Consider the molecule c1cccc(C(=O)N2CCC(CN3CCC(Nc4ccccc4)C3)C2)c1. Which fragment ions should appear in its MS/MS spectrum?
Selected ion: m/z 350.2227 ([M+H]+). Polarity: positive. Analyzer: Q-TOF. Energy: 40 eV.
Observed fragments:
mz,intensity,formula
77.040,14,C6H5+
84.082,92,C5H10N+
105.034,100,C7H5O+
120.082,12,C8H10N+
132.082,19,C9H10N+
174.093,31,C11H12NO+
175.124,16,C11H15N2+
Ion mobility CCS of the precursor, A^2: 186.5
